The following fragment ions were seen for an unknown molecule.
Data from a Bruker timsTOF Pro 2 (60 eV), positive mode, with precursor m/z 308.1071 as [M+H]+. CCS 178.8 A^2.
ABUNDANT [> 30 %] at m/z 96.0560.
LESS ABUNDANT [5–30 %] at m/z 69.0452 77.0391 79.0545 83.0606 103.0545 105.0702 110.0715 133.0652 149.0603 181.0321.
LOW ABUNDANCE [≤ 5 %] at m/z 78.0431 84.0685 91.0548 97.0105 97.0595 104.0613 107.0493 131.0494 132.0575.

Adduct [M+H]+ -> M = 308.1071 - 1.0073 = 307.0998 Da
formula_candidates=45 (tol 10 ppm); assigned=C14H17N3O3S; error=+2.5 ppm; rdbe=8
Reading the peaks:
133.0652 C9H9O+, loss of C5H9N3O2S
110.0715 C5H8N3+, loss of C9H10O3S
103.0545 C8H7+, loss of C6H11N3O3S
96.0560 C4H6N3+, loss of C10H12O3S
79.0545 C6H7+, loss of C8H11N3O3S
77.0391 C6H5+, loss of C8H13N3O3S; phenyl
69.0452 C3H5N2+, loss of C11H13NO3S
Which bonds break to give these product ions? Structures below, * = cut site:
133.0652 *c1ccc2c(c1)CC(C)O2
110.0715 *Nc1cnn(CC)c1
96.0560 *Cn1cc(N*)cn1
69.0452 *c1cnn(*)c1
The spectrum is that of N-(1-ethyl-1H-pyrazol-4-yl)-2-methyl-2,3-dihydro-1-benzofuran-5-sulfonamide, C14H17N3O3S, SMILES CCn1cc(NS(=O)(=O)c2ccc3c(c2)CC(C)O3)cn1.
